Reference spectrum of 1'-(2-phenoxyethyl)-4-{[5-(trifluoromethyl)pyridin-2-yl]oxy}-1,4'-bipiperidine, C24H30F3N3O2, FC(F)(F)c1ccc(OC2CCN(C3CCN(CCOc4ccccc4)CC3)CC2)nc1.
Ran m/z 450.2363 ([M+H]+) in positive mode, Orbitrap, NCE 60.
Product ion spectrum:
176.107 100.0 <C11H14NO+>
111.104 57.6 <C7H13N+>
96.081 48.9 <C6H10N+>
204.138 36.3 <C13H18NO+>
70.065 35.8 <C4H8N+>
133.065 29.2 <C9H9O+>
121.065 24.9 <C8H9O+>
135.080 24.0 <C9H11O+>
